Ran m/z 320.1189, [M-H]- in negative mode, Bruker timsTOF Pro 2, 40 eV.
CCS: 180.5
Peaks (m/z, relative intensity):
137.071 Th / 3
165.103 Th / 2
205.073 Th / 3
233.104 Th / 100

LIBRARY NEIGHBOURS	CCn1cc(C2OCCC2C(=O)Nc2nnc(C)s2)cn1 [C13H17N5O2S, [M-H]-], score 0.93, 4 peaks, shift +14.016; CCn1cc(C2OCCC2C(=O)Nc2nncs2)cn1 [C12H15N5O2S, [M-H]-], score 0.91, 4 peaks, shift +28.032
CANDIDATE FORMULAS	C14H19N5O2S (+0.7 ppm), C9H19F4N5OS (+4.8 ppm), C19H16FN3O (-4.9 ppm); 43 CHNOPSFCl formulas within 10 ppm
FORMULA	C14H19N5O2S
SMILES	c1(CC)nnc(NC(=O)C2CCOC2c2cnn(CC)c2)s1
NAME	(2S,3S)-N-(5-ethyl-1,3,4-thiadiazol-2-yl)-2-(1-ethyl-1H-pyrazol-4-yl)oxolane-3-carboxamide
